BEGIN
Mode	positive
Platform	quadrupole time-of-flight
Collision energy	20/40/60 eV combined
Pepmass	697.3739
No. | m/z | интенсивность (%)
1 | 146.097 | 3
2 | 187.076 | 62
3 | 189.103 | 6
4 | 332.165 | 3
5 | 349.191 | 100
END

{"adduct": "[2M+H]+", "formula": "C22H24N2O2", "fragments": "349.191 C22H25N2O2+, 332.165 C22H22NO2+, 189.103 C11H13N2O+, 187.076 C12H11O2+, 146.097 C10H12N+", "groups": "amide, primary amine, benzene ring, pyrrolidine, furan", "smiles": "c1(C(=O)N2CC(N)C(c3ccccc3)C2)oc2c(C)ccc(C)c2c1C"}
